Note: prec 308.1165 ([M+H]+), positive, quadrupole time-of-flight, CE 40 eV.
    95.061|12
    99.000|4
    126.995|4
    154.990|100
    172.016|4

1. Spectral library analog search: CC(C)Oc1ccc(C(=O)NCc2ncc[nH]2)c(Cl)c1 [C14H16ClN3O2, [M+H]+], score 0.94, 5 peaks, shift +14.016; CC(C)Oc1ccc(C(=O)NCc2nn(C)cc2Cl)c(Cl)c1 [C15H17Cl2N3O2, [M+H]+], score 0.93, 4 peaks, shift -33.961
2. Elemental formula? C15H18ClN3O2
3. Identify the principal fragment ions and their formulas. 172.016 C7H7ClNO2+; 154.990 C7H4ClO2+; 126.995 C6H4ClO+; 99.000 C5H4Cl+; 95.061 C5H7N2+
4. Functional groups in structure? amide; benzene ring; pyrazole; aryl chloride
5. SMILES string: CC(C)Oc1ccc(C(=O)NC(C)c2cc[nH]n2)c(Cl)c1
